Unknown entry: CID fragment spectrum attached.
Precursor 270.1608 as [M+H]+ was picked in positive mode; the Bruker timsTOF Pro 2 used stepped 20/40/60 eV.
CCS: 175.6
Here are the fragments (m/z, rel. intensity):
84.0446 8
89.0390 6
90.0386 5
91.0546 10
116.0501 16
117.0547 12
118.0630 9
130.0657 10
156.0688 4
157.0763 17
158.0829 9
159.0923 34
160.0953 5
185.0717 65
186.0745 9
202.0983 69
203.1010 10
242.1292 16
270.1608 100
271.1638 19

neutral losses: C2H4 (ethylene) to 242.1292
formula: C16H19N3O
rdbe: 9
groups: amide, benzene ring, pyrazole
smiles: C1CCC1(C)NC(=O)c1ccc(-n2ccc(C)n2)cc1
